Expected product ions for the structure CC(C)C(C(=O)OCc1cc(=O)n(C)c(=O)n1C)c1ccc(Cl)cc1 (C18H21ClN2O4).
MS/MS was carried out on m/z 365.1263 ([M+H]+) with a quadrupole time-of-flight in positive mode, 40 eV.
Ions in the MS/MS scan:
84.045 2
97.053 2
114.055 5
125.016 93 C7H6Cl+
125.072 100 C6H9N2O+
139.031 8 C8H8Cl+
154.074 21 C7H10N2O2+
167.063 16 C10H12Cl+
170.069 13 C7H10N2O3+
171.077 60 C7H11N2O3+
319.121 6 C17H20ClN2O2+
365.127 7 C18H22ClN2O4+
Ion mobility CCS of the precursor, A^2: 179.8
